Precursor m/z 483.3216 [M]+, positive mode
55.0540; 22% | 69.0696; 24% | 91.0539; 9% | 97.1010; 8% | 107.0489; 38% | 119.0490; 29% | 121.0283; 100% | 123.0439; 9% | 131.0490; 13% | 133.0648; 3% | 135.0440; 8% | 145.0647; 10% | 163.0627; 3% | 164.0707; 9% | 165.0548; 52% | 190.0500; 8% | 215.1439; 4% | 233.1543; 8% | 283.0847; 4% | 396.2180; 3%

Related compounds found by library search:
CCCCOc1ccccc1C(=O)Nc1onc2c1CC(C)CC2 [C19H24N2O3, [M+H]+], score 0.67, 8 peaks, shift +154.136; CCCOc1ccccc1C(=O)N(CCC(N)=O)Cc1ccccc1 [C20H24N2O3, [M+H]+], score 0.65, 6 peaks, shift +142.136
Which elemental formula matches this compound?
C29H43N2O4+
Name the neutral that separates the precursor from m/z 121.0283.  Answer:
C22H38N2O2
What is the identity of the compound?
Otilonium
Can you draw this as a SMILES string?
CCCCCCCCOc1ccccc1C(=O)Nc1ccc(C(=O)OCC[N+](C)(CC)CC)cc1
Instrument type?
Orbitrap ID-X
Collision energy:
NCE 60%
